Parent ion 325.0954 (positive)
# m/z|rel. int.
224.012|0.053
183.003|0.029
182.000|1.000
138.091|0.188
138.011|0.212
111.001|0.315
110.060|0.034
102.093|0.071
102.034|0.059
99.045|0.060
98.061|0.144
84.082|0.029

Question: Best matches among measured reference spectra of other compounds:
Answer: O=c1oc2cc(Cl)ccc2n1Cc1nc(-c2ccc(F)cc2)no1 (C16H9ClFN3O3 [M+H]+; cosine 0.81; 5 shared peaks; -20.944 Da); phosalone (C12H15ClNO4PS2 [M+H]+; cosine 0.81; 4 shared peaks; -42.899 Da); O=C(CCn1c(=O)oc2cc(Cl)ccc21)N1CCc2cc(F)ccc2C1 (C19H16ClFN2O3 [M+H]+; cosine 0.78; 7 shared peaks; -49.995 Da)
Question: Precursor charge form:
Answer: [M+H]+
Question: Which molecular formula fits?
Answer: C15H17ClN2O4
Question: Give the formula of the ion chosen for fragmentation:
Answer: C15H18ClN2O4+
Question: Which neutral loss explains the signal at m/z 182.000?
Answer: C7H13NO2
Question: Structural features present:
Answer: amide, alcohol, benzene ring, aryl chloride
Question: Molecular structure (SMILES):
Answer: o1c(=O)n(CCC(=O)N(CCO)C2CC2)c2ccc(Cl)cc12
Question: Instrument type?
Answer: Bruker timsTOF Pro 2
Question: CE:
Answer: 40 eV
Question: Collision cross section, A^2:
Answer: 172.5
